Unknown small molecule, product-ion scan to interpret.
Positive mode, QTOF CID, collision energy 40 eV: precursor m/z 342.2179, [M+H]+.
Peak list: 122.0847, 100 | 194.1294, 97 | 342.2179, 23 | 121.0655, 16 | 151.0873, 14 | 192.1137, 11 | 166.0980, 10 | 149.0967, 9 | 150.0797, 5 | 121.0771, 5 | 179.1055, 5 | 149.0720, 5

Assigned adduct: [M+H]+. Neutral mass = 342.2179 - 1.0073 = 341.2106 Da.
Of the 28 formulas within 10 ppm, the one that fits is C20H27N3O2 (+0.9 ppm, RDBE 9).
Product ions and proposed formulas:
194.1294 C10H16N3O+, loss of C10H12O
192.1137 C10H14N3O+, loss of C10H14O
151.0873 C8H11N2O+, loss of C12H17NO
122.0847 C7H10N2+, loss of C13H18NO2
121.0655 C8H9O+, loss of C12H19N3O; methoxybenzyl
For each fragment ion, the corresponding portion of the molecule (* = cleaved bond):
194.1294 *N(CC)C(=O)c1ccnc(N(C)C)c1
192.1137 *N(CC)C(=O)c1ccnc(N(C)C)c1
151.0873 *C(=O)c1ccnc(N(C)C)c1
122.0847 *c1ccnc(N(C)C)c1
Best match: C(=O)(c1ccnc(N(C)C)c1)N(CC)C(C)Cc1ccc(OC)cc1 [C20H27N3O2]
